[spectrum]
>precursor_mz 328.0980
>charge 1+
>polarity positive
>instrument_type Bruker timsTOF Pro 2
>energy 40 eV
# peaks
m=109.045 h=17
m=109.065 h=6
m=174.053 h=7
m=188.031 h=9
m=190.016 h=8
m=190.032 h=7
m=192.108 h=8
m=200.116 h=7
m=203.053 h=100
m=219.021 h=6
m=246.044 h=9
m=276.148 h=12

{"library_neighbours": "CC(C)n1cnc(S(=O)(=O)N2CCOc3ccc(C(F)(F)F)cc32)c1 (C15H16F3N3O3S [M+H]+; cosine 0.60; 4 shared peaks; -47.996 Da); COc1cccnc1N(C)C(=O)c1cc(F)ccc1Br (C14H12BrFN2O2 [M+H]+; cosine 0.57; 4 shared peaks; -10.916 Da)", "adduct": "[M+Na]+", "neutral_mass": "305.1086", "formula": "C16H19NO3S", "fragments": "203.053 C12H11OS+; 109.065 C7H9O+", "groups": "amide, methoxy, benzene ring, thiophene", "smiles": "O(C)c1ccc(-c2ccc(CNC(=O)C(C)OC)s2)cc1"}
